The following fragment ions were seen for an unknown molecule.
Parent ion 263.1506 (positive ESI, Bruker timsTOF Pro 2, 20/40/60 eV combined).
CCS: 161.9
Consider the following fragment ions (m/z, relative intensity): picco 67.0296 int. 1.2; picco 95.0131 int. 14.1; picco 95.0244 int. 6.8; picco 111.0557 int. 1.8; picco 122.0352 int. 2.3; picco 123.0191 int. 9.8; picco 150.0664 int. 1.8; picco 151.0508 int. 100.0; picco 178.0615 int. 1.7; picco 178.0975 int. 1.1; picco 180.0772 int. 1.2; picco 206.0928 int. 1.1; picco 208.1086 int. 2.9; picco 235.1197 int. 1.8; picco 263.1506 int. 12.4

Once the [M+H]+ adduct is accounted for, M = 263.1506 - 1.0073 = 262.1433 Da.
Neutral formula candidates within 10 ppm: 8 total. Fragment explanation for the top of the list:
C13H18N4O2 +1.3 ppm, 100%
C10H19FN4O3 -3.0 ppm, 3%
C13H26OS2 +3.1 ppm, 1%
C8H19ClN8 +4.6 ppm, 14%
C11H23N2O3P -5.0 ppm, 2%
Given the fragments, C13H18N4O2 is the most plausible formula (+1.3 ppm; RDBE 7).
With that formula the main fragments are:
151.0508 C7H7N2O2+, loss of C6H12N2
123.0191 C5H3N2O2+, loss of C8H16N2
95.0244 C4H3N2O+, loss of C9H16N2O
Structural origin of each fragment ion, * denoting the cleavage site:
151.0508 *C(=O)c1ccc(=O)n(CC)n1
123.0191 *C(=O)c1ccc(=O)n(*)n1
95.0244 *c1ccc(=O)n(*)n1
Verdict: N#CC(C)CN(CC)C(=O)c1ccc(=O)n(CC)n1 (formula C13H18N4O2).
